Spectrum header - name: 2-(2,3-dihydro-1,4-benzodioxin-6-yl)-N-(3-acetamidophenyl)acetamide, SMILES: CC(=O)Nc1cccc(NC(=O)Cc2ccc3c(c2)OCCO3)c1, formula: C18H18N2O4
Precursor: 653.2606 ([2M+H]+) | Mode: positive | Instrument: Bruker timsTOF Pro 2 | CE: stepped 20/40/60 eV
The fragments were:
m/e	Relative [%]	label
327.134	100	C18H19N2O4+
151.087	37	C8H11N2O+
149.060	25	C9H9O2+
109.077	5	C6H9N2+
CCS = 245.7
